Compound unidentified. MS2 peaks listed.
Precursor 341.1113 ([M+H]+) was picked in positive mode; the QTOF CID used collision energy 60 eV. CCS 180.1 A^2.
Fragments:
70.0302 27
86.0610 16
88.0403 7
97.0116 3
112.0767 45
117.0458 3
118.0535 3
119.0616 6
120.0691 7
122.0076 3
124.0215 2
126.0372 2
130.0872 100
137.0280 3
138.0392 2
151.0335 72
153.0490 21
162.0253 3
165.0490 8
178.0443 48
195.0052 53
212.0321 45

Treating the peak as [M+H]+ leaves a neutral of 341.1113 - 1.0073 = 340.1040 Da.
87 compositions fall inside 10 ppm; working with C14H20N4O2S2 (+3.7 ppm; RDBE 7).
Identify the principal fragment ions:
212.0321 C8H10N3S2+, loss of C6H11NO2
195.0052 C8H7N2S2+, loss of C6H14N2O2
178.0443 C8H8N3S+, loss of C6H13NO2S
130.0872 C6H12NO2+, loss of C8H9N3S2
112.0767 C6H10NO+, loss of C8H11N3OS2
86.0610 C4H8NO+, loss of C10H13N3OS2
70.0302 C3H4NO+, loss of C11H17N3OS2
Fragments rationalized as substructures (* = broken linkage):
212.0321 *Sc1nc(N)c2c(C)c(C)sc2n1
195.0052 *Sc1nc(*)c2c(C)c(C)sc2n1
178.0443 *c1nc(N)c2c(C)c(C)sc2n1
130.0872 *CCCC(=O)NCCO
Formula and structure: C14H20N4O2S2; Cc1sc2nc(SCCCC(=O)NCCO)nc(N)c2c1C
